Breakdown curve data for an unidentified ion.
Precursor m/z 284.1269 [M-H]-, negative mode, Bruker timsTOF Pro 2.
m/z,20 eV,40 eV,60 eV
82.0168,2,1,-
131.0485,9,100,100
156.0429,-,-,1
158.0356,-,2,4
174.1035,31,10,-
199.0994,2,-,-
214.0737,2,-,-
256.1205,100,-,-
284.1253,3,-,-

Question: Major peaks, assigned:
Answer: 174.1035 C10H12N3-
Question: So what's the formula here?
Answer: C13H15N7O
Question: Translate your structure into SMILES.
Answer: CC(C)n1cc2cc(NC(=O)Cn3cnnn3)ccc2n1
